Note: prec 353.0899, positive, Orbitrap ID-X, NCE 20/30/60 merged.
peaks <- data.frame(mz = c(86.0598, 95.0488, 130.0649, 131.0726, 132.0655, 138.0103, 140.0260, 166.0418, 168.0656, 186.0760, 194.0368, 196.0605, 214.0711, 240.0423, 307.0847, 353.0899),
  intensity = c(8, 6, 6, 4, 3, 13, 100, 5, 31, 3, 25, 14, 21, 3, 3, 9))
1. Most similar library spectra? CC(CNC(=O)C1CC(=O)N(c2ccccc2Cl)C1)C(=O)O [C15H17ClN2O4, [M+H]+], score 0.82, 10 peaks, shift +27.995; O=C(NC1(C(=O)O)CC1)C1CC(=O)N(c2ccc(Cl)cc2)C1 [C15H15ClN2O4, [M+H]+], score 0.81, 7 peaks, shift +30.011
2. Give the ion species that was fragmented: [M+H]+
3. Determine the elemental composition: C16H17ClN2O5
4. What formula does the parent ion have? C16H18ClN2O5+
5. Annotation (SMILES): O=C(NC1(C(=O)O)CCOC1)C1CC(=O)N(c2ccccc2Cl)C1
